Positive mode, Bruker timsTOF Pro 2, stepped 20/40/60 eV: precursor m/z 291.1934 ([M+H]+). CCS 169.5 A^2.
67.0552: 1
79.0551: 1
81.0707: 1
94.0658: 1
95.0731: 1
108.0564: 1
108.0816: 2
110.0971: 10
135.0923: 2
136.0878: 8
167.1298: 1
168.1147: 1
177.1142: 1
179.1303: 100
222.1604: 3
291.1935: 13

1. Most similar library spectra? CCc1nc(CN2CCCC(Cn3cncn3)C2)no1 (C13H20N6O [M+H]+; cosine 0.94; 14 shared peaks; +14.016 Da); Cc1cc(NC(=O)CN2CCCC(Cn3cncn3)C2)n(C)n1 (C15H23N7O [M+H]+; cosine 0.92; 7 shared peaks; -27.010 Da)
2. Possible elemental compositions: C14H22N6O (+2.1 ppm), C14H30N2S2 (+3.7 ppm), C13H26N2O5 (+6.7 ppm), C18H26O3 (-7.1 ppm), C11H26N6OS (-9.5 ppm); 13 CHNOPSFCl formulas within 10 ppm
3. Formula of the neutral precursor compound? C14H22N6O
4. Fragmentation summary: 179.1303 C9H15N4+, 136.0878 C7H10N3+, 110.0971 C7H12N+
5. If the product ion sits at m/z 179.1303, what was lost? C5H8N2O
6. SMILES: c1ncnn1CC1CCCN(Cc2noc(CCC)n2)C1
